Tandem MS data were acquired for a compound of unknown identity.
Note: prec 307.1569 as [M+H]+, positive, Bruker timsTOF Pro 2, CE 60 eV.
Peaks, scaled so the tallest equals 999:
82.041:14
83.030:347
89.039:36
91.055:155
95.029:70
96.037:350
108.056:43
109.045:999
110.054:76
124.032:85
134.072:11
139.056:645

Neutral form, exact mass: 306.1492. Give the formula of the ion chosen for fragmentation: C15H20FN4O2+. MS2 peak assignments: 139.056 C8H8FO+, 109.045 C7H6F+, 96.037 C6H5F+. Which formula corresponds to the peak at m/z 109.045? C7H6F+. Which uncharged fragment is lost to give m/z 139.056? C7H12N4O. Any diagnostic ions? 109.045 = fluorobenzyl, 91.055 = benzyl/tropylium. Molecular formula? C15H19FN4O2. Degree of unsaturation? 8. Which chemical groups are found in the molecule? methoxy, secondary amine, benzene ring, aryl fluoride. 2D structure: COc1ccc(F)c(CNCC2CCC(c3ncn[nH]3)O2)c1.
